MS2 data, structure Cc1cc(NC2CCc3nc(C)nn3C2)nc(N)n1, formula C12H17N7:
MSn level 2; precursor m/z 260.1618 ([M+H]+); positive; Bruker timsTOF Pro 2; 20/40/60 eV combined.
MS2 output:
dominant:
260.1622 [C12H18N7+]
intermediate:
108.0565 [C5H6N3+] / 125.0831 [C5H9N4+] / 136.0878 [C7H10N3+] / 149.0828 [C7H9N4+] / 163.0983 [C8H11N4+]
minor:
95.0612 [C5H7N2+]
CCS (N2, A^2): 168.1
